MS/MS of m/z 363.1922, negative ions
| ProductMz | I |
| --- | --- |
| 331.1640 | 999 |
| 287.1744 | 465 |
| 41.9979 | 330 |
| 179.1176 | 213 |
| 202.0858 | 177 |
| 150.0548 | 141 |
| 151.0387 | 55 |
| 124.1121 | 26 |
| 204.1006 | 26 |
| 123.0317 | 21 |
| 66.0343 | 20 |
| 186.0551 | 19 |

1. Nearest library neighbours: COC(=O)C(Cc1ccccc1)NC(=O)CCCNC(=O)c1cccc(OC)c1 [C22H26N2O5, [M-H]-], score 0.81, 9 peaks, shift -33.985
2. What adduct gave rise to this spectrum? [M-H]-
3. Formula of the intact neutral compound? C19H28N2O5
4. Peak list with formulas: 331.1640 C18H23N2O4-, 287.1744 C17H23N2O2-, 202.0858 C12H12NO2-, 179.1176 C10H15N2O-, 41.9979 CNO-
5. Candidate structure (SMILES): COC(=O)C(CC(C)C)NC(=O)CCCNC(=O)c1ccc(OC)cc1
6. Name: methyl N-(4-(((4-methoxyphenyl)carbonyl)amino)butanoyl)leucinate
7. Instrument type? Orbitrap ID-X
8. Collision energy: NCE 15/20/60 merged
